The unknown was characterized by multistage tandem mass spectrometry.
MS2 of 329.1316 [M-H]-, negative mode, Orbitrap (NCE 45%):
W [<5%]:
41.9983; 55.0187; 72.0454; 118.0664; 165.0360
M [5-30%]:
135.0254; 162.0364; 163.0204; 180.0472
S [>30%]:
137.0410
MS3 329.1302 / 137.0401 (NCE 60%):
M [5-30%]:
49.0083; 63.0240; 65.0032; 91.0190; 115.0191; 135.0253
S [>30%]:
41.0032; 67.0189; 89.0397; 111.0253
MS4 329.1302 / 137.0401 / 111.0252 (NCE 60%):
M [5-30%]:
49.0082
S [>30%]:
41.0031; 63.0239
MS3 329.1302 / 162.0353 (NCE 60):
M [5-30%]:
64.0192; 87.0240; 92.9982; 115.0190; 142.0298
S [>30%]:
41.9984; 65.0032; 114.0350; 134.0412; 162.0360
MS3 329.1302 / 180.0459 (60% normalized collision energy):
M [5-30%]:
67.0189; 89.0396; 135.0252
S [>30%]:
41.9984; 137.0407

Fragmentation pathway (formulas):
C18H18FN2O3-, minus C6H12FNO2 gives C12H6NO-
1. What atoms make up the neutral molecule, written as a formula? C18H19FN2O3
2. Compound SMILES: O=C(NCC(CO)Cc1cccnc1)C1Cc2cc(F)ccc2O1
